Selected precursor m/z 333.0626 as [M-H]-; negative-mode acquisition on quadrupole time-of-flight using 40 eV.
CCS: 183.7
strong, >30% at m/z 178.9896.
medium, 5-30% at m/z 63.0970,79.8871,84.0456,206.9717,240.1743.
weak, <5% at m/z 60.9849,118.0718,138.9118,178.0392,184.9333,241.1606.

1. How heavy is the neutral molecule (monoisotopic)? 334.0696
2. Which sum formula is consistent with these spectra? C14H14ClF3N2O2
3. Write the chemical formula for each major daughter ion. 84.0456 C4H6NO-
4. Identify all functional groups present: amide, benzene ring, trifluoromethyl, aryl chloride
5. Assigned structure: FC(F)(F)c1cc(Cl)cc(C(=O)NCCNC(=O)C2CC2)c1
